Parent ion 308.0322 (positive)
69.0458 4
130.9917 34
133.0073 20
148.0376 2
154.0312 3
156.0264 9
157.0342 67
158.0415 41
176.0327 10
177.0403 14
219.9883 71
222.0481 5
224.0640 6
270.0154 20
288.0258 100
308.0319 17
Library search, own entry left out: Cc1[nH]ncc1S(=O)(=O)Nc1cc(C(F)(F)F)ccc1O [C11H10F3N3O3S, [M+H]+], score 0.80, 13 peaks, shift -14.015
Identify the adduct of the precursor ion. [M+H]+
Q: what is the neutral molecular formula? C10H8F3N3O3S
Interpreted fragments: 288.0258 C10H8F2N3O3S+; 219.9883 C7H4F2NO3S+; 177.0403 C7H6F3NO+; 176.0327 C7H5F3NO+; 158.0415 C7H6F2NO+
IHD? 7
Annotated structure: c1(S(=O)(=O)Nc2cc(C(F)(F)F)ccc2O)cn[nH]c1
Which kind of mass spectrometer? Bruker timsTOF Pro 2
Which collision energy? 20 eV
CCS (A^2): 170.1
